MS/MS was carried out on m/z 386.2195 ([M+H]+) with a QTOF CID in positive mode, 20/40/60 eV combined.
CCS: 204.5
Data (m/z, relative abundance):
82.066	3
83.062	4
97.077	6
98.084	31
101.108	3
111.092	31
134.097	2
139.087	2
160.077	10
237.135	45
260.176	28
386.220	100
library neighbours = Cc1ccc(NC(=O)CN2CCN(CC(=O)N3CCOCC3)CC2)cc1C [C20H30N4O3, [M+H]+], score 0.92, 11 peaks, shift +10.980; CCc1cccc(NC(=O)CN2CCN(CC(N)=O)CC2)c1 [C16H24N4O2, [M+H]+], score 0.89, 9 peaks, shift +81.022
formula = C20H27N5O3
fragments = 237.135 C11H17N4O2+, 111.092 C6H11N2+, 98.084 C5H10N2+
smiles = C1CN(CC(=O)Nc2cc(C)no2)CCN1CC(=O)Nc1cccc(C)c1C
